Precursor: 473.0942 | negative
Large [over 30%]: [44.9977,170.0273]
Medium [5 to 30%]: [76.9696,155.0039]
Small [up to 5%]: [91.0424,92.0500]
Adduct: [M+HCOO]-
Candidate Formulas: C22H21ClN2O3S (-0.3 ppm), C10H21ClF4N8S2 (+1.1 ppm), C12H22ClN6O7P (-3.8 ppm), C11H22FN8O3PS2 (-4.2 ppm), C15H25Cl2F3O6 (-4.7 ppm); 144 CHNOPSFCl formulas within 5 ppm
Formula: C22H21ClN2O3S
Groups: amide; aniline nitrogen; sulfonamide; benzene ring; aryl chloride
Smiles: CS(=O)(=O)N(Cc1ccc(C(=O)NCc2ccccc2Cl)cc1)c1ccccc1
Instrument: Orbitrap ID-X
Collision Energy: 60% (normalized)
